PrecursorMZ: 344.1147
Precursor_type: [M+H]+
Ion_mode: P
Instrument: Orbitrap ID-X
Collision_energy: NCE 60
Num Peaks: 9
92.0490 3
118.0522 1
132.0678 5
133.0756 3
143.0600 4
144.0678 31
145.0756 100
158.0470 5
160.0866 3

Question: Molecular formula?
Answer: C18H18ClN3O2
Question: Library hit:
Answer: N-[2-(1H-benzimidazol-2-yl)ethyl]-2-(4-chloro-2-methylphenoxy)acetamide
Question: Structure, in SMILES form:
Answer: Cc1cc(Cl)ccc1OCC(=O)NCCc1nc2ccccc2[nH]1
